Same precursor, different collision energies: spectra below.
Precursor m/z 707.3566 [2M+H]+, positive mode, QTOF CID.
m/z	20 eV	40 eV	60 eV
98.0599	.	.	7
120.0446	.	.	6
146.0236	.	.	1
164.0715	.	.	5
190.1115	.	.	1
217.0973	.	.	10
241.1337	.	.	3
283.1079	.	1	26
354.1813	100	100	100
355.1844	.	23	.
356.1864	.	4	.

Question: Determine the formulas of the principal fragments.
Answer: 354.1813 C20H24N3O3+; 283.1079 C16H15N2O3+
Question: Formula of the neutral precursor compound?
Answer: C20H23N3O3
Question: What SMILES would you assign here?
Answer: O=C(Nc1ccc(C(=O)N2CCCC2)cc1)c1noc2c1CCCCC2
